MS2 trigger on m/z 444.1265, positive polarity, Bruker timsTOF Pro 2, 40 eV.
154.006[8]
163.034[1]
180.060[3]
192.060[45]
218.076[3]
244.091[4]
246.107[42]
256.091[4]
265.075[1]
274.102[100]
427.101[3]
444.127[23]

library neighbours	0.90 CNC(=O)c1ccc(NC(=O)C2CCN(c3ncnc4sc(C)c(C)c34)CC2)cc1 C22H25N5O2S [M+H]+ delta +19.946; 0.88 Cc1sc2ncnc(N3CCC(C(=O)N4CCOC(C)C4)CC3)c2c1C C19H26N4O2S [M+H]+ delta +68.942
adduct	[M+H]+
candidate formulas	C20H27Cl2N3O2S (-2.0 ppm), C21H22ClN5O2S (+2.1 ppm), C17H20F2N5O5P (+5.0 ppm); 256 CHNOPSFCl formulas within 10 ppm
formula	C21H22ClN5O2S
smiles	Cc1sc2ncnc(N3CCC(C(=O)Nc4ccc(C(N)=O)c(Cl)c4)CC3)c2c1C
